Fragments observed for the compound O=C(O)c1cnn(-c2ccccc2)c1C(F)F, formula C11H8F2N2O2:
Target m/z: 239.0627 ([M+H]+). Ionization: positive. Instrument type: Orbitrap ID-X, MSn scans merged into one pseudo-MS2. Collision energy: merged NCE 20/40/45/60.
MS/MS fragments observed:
         M/Z Relative [%]          Ion
--------------------------------------
     51.0228          7.1
     75.0228          6.0        C6H3+
     77.0384          7.4        C6H5+
     95.0489         20.6
    104.0492          5.9
    119.0490          4.7
    128.0493         13.4       C9H6N+
    129.0445          5.2
    145.0756          4.4      C9H9N2+
    148.0553          4.9
    154.0461         12.7
    155.0602         56.5     C10H7N2+
    171.0551         21.2    C10H7N2O+
    175.0665          5.9    C10H8FN2+
    195.0724          5.2   C10H9F2N2+
    239.0623        100.0 C11H9F2N2O2+
